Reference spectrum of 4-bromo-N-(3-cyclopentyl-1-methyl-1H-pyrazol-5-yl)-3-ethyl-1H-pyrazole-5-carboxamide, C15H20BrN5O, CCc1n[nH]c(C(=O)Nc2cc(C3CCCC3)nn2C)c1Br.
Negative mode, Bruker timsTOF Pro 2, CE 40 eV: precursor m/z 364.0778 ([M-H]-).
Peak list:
78.920 100% [Br-], 93.046 3% [C5H5N2-], 117.929 53%, 172.972 70% [C5H6BrN2-], 266.029 3%, 284.151 5% [C15H18N5O-], 364.079 12% [C15H19BrN5O-]
